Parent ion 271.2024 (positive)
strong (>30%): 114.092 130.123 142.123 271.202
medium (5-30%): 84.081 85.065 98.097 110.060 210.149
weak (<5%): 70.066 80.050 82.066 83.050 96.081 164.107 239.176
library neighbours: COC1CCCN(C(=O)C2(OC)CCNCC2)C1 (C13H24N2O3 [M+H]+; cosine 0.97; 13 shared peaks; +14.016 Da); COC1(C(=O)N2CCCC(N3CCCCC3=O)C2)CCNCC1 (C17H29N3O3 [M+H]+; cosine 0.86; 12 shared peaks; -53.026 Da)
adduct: [M+H]+
formula: C14H26N2O3
precursor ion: C14H27N2O3+
smiles: N1CCC(OC)(C(=O)N2CCCC(OCC)C2)CC1
instrument: Bruker timsTOF Pro 2
collision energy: 20/40/60 eV combined
ccs: 159.3
